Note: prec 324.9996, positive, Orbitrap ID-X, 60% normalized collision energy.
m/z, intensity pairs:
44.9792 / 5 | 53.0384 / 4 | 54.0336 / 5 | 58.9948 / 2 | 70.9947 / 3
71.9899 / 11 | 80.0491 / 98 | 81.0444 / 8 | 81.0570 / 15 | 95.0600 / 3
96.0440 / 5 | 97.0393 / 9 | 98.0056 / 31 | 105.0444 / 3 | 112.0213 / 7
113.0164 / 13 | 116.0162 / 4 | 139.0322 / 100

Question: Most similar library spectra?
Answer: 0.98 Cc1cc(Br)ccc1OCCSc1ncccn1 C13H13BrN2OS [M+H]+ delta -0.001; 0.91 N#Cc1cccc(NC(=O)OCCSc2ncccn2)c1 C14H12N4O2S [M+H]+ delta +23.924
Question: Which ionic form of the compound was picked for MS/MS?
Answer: [M+H]+
Question: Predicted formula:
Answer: C13H13BrN2OS
Question: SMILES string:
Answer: Cc1ccc(OCCSc2ncccn2)c(Br)c1
